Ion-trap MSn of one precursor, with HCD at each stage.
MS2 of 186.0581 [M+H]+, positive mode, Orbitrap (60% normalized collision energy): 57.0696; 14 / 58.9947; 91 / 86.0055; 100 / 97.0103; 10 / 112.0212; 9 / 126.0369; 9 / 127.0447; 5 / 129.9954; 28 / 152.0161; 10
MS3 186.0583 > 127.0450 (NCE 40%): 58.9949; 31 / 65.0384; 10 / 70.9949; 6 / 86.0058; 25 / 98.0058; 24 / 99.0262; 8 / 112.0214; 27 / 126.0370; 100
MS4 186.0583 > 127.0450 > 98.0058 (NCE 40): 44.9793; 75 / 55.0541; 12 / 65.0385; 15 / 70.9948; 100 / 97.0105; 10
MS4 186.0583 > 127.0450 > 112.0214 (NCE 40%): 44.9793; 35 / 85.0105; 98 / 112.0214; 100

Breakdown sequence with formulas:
C8H12NO2S+ -(C2H3O2)-> C6H9NS+ -(C2H5)-> C4H4NS+
C8H12NO2S+ -(C2H3O2)-> C6H9NS+ -(CH3)-> C5H6NS+
FORMULA	C8H11NO2S
SMILES	CC(C)(C)c1ncsc1C(=O)O
